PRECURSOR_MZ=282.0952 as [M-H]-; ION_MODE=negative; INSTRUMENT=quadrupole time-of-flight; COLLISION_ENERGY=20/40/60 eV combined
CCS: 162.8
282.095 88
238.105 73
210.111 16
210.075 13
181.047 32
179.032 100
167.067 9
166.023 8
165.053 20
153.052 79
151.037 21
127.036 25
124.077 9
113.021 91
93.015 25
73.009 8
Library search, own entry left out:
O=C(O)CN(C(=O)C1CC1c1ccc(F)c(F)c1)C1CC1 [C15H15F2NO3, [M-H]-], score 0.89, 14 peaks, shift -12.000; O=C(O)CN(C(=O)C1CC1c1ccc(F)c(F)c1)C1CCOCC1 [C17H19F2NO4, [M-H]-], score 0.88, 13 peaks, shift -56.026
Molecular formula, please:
C14H15F2NO3
What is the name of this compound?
2-{1-[2-(3,4-difluorophenyl)cyclopropyl]-N-ethylformamido}acetic acid
Structure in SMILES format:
C1(c2ccc(F)c(F)c2)CC1C(=O)N(CC)CC(=O)O
